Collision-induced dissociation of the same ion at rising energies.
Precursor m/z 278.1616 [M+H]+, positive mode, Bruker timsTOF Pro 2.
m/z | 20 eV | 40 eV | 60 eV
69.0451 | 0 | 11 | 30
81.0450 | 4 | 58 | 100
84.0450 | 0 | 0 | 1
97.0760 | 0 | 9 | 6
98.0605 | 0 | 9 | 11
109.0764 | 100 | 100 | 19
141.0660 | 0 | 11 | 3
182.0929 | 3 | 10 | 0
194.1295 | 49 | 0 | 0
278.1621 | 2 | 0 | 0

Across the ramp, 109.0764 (C6H9N2+) is the base peak at the low end and 81.0450 (C4H5N2+) at the high end.
{"formula": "C13H19N5O2", "smiles": "CCn1nccc1CN1CCOCC1c1nc(C)no1"}
